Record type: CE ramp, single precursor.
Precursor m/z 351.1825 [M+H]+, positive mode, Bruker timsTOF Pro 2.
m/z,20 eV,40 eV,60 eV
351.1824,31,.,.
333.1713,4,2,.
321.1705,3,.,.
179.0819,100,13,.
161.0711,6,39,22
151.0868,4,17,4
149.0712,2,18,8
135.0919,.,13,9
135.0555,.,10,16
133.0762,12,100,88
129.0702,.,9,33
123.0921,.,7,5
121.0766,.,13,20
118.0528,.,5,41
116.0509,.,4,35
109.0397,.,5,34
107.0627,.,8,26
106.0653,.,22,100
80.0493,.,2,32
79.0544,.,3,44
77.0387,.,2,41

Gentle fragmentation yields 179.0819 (C9H11N2O2+) as the main ion, while stronger fragmentation makes 106.0653 (C7H8N+) the main ion.
1. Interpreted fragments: 179.0819 C9H11N2O2+, 161.0711 C9H9N2O+, 151.0868 C8H11N2O+, 149.0712 C8H9N2O+, 135.0919 C8H11N2+, 135.0555 C7H7N2O+, 133.0762 C8H9N2+, 129.0702 C10H9+
2. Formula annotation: C20H22N4O2
3. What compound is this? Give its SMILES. N#CC1CN(C(=O)c2c[nH]nc2C2CCOCC2)CC1c1ccccc1
